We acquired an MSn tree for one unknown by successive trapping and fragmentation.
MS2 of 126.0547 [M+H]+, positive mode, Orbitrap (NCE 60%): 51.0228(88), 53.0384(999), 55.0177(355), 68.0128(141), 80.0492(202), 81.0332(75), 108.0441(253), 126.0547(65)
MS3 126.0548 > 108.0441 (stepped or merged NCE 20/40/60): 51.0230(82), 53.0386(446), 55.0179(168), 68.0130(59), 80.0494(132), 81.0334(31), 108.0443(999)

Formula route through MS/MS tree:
C6H8NO2+ -(H2O)-> C6H6NO+
formula: C6H7NO2
smiles: OCc1ccc(O)cn1
name: 6-(hydroxymethyl)pyridin-3-ol
